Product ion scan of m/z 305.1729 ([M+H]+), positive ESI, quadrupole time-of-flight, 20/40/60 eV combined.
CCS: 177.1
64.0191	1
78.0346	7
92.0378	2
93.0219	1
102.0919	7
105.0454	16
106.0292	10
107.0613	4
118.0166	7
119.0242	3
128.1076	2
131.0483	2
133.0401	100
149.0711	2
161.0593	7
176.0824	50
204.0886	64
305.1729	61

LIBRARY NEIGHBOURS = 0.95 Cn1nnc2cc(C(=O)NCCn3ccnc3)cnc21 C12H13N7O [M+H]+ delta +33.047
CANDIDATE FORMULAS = C9H23F3N6S (-0.3 ppm), C14H20N6O2 (+2.8 ppm), C18H24O4 (-6.0 ppm), C15H29O2PS (+10.0 ppm); 24 CHNOPSFCl formulas within 10 ppm
FORMULA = C14H20N6O2
FRAGMENTS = 204.0886 C9H10N5O+, 107.0613 C6H7N2+, 102.0919 C5H12NO+
GROUPS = amide, tertiary amine, pyridine
SMILES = Cn1nnc2cc(C(=O)NCCN3CCCOCC3)cnc21
